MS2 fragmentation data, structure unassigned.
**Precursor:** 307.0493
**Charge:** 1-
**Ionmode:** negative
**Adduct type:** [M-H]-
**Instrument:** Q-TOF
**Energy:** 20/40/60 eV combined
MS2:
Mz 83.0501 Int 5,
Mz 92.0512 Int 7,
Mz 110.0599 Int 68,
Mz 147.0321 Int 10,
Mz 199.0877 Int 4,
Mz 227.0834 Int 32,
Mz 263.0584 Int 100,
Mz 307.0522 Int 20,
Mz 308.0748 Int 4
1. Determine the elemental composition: C14H13ClN2O4
2. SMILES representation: Cc1noc(C)c1CC(=O)Nc1cc(Cl)cc(C(=O)O)c1
3. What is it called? 3-chloro-5-[2-(3,5-dimethyl-1,2-oxazol-4-yl)acetamido]benzoic acid
